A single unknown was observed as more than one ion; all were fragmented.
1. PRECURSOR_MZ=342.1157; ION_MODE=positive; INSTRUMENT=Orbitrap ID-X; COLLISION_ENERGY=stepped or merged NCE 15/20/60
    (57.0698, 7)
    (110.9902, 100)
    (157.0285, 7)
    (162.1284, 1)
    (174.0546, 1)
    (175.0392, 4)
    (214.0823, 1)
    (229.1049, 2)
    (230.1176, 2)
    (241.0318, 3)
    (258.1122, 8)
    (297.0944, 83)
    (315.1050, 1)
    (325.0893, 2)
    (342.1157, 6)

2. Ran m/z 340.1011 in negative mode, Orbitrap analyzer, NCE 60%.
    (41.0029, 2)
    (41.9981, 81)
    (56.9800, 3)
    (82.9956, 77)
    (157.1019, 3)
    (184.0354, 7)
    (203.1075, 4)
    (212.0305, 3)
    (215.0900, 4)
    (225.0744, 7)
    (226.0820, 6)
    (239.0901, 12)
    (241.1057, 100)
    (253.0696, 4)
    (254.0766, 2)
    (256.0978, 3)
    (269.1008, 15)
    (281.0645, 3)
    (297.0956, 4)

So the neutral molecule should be 341.1084 from 342.1157 as [M+H]+, 341.1084 from 340.1011 as [M-H]-.
FORMULA: C19H19NO3S
FRAGMENTS: from the [M+H]+ precursor, 297.0944 C18H17O2S+; 258.1122 C15H16NO3+; 157.0285 C10H5O2+; 110.9902 C5H3OS+; 57.0698 C4H9+
SMILES: CC(C)(C)c1ccc(C2NC(=O)C(O)=C2C(=O)c2cccs2)cc1
